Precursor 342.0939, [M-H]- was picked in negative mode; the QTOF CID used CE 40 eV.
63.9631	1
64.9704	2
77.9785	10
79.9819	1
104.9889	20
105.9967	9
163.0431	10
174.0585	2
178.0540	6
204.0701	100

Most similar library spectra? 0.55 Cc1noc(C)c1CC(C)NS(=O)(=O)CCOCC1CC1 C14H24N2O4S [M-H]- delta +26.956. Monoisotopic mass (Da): 343.1009. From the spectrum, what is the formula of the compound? C16H22ClNO3S. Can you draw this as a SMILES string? O=S(=O)(CC1CCOCC1)NC1CC(c2ccc(Cl)cc2)C1. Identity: 1-(oxan-4-yl)-N-[(1r,3r)-3-(4-chlorophenyl)cyclobutyl]methanesulfonamide.
